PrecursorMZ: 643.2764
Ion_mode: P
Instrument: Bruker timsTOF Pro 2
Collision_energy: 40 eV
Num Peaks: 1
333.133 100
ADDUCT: [2M+Na]+
FORMULA: C17H18N4O2
FRAGMENTS: 333.133 C17H18N4NaO2+
